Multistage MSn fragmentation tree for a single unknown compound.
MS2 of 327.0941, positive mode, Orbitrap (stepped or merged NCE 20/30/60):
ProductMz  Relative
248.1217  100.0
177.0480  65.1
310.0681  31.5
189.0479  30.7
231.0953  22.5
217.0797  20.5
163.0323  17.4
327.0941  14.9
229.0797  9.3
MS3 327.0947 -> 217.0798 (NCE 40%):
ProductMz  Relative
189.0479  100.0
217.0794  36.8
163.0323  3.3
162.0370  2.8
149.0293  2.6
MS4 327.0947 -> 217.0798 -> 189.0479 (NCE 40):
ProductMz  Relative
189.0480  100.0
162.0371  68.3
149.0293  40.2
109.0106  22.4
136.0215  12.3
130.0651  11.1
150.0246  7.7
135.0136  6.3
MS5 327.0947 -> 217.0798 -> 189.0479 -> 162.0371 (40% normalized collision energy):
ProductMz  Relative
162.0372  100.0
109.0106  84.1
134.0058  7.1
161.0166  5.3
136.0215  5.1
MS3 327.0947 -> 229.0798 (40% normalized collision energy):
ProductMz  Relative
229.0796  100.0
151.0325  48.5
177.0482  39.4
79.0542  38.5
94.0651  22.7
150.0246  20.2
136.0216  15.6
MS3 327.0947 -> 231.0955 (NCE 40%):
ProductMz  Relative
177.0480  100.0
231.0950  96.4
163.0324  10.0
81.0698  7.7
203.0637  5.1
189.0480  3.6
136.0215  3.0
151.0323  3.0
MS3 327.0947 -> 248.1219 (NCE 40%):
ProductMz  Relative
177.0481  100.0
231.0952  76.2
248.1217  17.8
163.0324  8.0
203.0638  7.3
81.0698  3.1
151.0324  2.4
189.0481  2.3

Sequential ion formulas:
C13H19N4O2S2+ -(CH6N2O2S)-> C12H13N2S+ -(C2H4)-> C10H9N2S+ -(CHN)-> C9H8NS+
C13H19N4O2S2+ -(H6N2O2S)-> C13H13N2S+
C13H19N4O2S2+ -(H4N2O2S)-> C13H15N2S+
C13H19N4O2S2+ -(HNO2S)-> C13H18N3S+
Adduct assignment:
[M+H]+
Suggest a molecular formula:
C13H18N4O2S2
Which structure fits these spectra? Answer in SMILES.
NS(=O)(=O)NCC1CCCN(c2nc3ccccc3s2)C1
